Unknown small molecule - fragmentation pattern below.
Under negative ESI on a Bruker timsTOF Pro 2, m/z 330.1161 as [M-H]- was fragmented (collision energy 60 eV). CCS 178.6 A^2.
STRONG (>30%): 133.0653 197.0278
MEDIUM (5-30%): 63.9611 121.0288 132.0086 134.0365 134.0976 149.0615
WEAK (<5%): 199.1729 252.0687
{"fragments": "197.0278 C9H9O3S-; 133.0653 C9H9O-; 63.9611 O2S-", "formula": "C18H21NO3S", "rdbe": "9", "groups": "aniline nitrogen, sulfonamide, benzene ring", "smiles": "C1c2cc(S(=O)(=O)Nc3c(C)cccc3CC)ccc2OC1C", "name": "N-(2-ethyl-6-methylphenyl)-2-methyl-2,3-dihydro-1-benzofuran-5-sulfonamide"}
